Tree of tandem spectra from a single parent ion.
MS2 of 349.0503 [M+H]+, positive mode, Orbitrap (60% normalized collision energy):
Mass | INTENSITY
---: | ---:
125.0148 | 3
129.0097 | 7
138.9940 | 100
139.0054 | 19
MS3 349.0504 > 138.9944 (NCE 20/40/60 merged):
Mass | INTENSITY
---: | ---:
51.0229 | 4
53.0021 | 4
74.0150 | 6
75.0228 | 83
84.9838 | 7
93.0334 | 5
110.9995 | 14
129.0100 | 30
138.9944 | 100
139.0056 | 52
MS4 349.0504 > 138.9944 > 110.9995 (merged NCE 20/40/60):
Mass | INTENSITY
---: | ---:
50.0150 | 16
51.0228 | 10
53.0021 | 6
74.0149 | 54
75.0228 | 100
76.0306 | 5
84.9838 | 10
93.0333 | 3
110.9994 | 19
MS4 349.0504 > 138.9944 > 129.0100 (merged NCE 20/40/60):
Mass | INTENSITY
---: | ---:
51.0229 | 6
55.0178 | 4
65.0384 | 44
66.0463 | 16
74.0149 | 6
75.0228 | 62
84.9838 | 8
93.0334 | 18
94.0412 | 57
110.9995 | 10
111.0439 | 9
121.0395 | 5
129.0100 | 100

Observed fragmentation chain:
C17H15Cl2N2O2+ -(C10H11ClN2O)-> C7H4ClO+ -(CO)-> C6H4Cl+
{"formula": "C17H14Cl2N2O2", "smiles": "Clc1ccccc1C(=O)N1N=C(C)CC1(O)c1ccc(Cl)cc1"}
